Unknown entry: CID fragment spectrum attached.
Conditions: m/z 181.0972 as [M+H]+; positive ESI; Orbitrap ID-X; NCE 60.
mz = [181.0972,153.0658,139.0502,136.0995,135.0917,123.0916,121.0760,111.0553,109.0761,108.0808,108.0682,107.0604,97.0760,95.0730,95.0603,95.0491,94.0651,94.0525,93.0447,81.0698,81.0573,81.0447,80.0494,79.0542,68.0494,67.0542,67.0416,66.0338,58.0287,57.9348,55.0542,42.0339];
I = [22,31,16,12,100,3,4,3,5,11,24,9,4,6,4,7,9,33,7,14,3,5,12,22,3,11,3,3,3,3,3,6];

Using [M+H]+, the arithmetic 181.0972 - 1.0073 gives 180.0899 Da for M.
Of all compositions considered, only C9H12N2O2 agrees within 5 ppm (error +0.3 ppm, RDBE 5).
My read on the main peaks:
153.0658 C7H9N2O2+, loss of ethylene (C2H4)
139.0502 C6H7N2O2+, loss of C3H6
135.0917 C8H11N2+, loss of formic acid (or H2O + CO) (CH2O2)
108.0682 C6H8N2+, loss of C3H5O2
94.0525 C5H6N2+, loss of C4H7O2
This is 2-(4,5,6,7-tetrahydro-1H-1,3-benzodiazol-1-yl)acetic acid (C9H12N2O2): O=C([O-])C[n+]1c[nH]c2c1CCCC2
